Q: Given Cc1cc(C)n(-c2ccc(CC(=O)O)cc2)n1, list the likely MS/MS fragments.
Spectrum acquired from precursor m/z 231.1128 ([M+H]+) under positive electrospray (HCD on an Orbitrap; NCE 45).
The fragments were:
| m/z | rel. int. | ion |
|---|---|---|
| 117.0697 | 5 |  |
| 130.0650 | 13 |  |
| 143.0728 | 8 |  |
| 144.0806 | 100 |  |
| 145.0759 | 14 |  |
| 146.0837 | 5 |  |
| 158.0963 | 6 |  |
| 171.0916 | 14 | C11H11N2+ |
| 185.1072 | 57 | C12H13N2+ |
| 186.1149 | 36 | C12H14N2+ |
| 191.0812 | 14 |  |
| 231.1124 | 47 | C13H15N2O2+ |
